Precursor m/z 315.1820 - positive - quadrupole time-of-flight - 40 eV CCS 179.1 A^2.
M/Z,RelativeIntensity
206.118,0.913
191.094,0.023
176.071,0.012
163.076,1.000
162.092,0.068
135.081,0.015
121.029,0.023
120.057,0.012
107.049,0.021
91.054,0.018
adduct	[M+H]+
formula	C17H22N4O2
smiles	n1(CCNC(=O)c2cc(C(C)C)ccc2O)cnnc1C1CC1
